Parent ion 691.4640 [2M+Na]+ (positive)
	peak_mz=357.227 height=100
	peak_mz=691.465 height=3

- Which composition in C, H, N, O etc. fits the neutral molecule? C18H30N4O2
- Write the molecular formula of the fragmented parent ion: C36H60N8NaO4+
- MS2 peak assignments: 357.227 C18H30N4NaO2+
- Instrument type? Bruker timsTOF Pro 2
- Which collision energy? 20 eV
- CCS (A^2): 281.9
